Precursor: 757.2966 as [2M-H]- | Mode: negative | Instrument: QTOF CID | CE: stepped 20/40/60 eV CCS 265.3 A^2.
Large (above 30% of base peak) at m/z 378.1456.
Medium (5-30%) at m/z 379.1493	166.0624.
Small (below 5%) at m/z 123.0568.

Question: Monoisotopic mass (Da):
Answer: 379.1532
Question: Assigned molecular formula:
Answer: C21H21N3O4
Question: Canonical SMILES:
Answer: CCn1nc(C(=O)NCC(Cc2ccc3ccccc3c2)C(=O)O)ccc1=O
